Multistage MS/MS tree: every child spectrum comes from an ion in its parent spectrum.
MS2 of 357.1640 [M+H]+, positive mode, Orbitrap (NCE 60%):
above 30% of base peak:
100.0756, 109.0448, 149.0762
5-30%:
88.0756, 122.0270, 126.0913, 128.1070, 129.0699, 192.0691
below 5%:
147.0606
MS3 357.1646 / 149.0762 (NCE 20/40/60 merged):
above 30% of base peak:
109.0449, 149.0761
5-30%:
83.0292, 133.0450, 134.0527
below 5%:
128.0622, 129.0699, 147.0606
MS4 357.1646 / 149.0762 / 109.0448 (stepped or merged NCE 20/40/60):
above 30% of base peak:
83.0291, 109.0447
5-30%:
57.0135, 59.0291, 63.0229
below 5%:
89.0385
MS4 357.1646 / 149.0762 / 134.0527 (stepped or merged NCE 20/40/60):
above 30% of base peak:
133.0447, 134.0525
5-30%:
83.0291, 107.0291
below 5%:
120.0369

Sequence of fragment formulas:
C17H26FN2O3S+, minus C7H16N2O3S gives C10H10F+, minus C3H4 gives C7H6F+
C17H26FN2O3S+, minus C7H16N2O3S gives C10H10F+, minus CH3 gives C9H7F+
Which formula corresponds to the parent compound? C17H25FN2O3S. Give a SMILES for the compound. O=S(=O)(CCCN1CCOCC1)NC1CCCc2ccc(F)cc21.
